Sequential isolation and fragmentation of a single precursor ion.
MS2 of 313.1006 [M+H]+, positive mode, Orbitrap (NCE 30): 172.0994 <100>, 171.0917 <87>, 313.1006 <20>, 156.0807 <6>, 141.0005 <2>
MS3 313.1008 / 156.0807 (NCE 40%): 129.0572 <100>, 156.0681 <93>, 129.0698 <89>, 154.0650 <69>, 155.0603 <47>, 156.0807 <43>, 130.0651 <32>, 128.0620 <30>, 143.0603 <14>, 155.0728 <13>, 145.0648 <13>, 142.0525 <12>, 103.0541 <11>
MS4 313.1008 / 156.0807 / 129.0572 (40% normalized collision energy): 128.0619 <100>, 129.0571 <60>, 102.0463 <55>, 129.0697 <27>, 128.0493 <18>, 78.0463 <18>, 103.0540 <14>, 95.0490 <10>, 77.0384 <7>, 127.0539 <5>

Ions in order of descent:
C17H17N2O2S+, minus C6H7NO2S gives C11H10N+, minus C2H3 gives C9H7N+
{"formula": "C17H16N2O2S", "smiles": "Nc1cccc2c1c1c(n2S(=O)(=O)c2ccccc2)CCC1"}
